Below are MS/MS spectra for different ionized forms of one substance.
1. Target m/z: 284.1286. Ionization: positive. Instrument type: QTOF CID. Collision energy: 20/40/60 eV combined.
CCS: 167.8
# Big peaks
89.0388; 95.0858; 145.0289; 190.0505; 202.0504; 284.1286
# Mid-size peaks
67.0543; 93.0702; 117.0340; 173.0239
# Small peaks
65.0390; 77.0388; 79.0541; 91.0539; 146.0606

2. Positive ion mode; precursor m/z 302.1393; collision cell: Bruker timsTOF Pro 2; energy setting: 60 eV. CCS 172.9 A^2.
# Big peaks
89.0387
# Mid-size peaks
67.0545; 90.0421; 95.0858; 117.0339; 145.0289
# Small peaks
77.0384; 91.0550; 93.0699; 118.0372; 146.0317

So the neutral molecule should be 301.1319 from 284.1286 as [M+H-H2O]+, 301.1320 from 302.1393 as [M+H]+.
Molecular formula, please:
C17H19NO4
Fragment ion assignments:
from the [M+H-H2O]+ precursor, 202.0504 C11H8NO3+; 190.0505 C10H8NO3+; 173.0239 C10H5O3+; 145.0289 C9H5O2+; 95.0858 C7H11+
2D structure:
O=C(NCC1CCCC(O)C1)c1cc2ccccc2c(=O)o1
